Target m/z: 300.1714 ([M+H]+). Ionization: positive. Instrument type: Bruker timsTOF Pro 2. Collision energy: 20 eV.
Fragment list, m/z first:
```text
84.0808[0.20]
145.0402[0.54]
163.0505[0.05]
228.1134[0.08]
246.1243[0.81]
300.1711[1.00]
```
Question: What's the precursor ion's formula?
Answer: C17H22N3O2+
Question: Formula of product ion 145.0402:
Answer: C8H5N2O+
Question: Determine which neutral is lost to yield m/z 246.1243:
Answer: C4H6
Question: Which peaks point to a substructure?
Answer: 84.0808 = tetrahydropyridinium (piperidine type)
Question: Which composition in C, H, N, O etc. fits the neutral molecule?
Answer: C17H21N3O2
Question: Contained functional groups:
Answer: amide; benzene ring; piperidine; imidazole
Question: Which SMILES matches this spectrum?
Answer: C1CC1COC1CCCN(C(=O)c2cccc3[nH]cnc23)C1
